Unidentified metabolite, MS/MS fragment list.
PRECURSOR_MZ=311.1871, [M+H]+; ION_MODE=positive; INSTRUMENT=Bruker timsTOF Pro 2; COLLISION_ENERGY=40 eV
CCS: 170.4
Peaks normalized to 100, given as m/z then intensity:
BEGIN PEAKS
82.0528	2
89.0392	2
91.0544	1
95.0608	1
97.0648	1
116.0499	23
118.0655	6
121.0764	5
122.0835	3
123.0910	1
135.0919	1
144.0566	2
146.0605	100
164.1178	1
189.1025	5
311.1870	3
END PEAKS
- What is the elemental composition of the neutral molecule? C18H22N4O
- Deduced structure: COc1ccc(C#N)cc1CN(C)CC1CCc2nccn2C1
